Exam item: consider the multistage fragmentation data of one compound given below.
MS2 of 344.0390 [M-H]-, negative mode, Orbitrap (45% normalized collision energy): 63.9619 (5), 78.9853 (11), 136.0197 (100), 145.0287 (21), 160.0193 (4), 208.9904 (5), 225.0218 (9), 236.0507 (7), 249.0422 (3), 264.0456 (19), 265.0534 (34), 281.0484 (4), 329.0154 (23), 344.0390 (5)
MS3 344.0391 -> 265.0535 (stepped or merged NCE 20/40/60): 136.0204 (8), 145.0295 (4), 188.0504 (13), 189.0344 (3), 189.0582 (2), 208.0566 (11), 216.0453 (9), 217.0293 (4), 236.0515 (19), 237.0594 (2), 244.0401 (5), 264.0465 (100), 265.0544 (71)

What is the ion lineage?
C17H11FNO4S- -(CH3O2S)-> C16H8FNO2-
Formula: C17H12FNO4S
Smiles: O=S(C)(=O)c1ccc(Oc2cc(F)cc(C#N)c2)c2c1C(=O)CC2
